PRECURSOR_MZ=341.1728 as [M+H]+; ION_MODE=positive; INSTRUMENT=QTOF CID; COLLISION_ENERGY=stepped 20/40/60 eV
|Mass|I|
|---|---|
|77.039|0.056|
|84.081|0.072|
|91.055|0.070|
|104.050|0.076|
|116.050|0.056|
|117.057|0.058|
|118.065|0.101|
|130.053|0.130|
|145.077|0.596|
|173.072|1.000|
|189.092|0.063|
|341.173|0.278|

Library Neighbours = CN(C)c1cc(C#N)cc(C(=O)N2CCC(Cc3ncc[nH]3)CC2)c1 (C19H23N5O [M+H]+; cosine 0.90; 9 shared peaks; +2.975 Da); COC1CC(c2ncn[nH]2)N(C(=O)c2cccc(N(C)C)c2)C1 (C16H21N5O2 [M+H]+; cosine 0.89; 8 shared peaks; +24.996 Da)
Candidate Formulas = C17H20N6O2 (+2.2 ppm), C15H25N4O3P (-2.7 ppm), C13H28N2O6S (-3.8 ppm), C16H30ClFO2S (+4.8 ppm), C16H27F3O2S (-8.4 ppm); 49 CHNOPSFCl formulas within 10 ppm
Formula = C17H20N6O2
Diagnostic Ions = 84.081 = tetrahydropyridinium (piperidine type), 77.039 = phenyl
Name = 3-(dimethylamino)-5-[2-(5-oxo-2,5-dihydro-1H-1,2,4-triazol-3-yl)piperidine-1-carbonyl]benzonitrile
Smiles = CN(C)c1cc(C#N)cc(C(=O)N2CCCCC2c2nc(=O)[nH][nH]2)c1
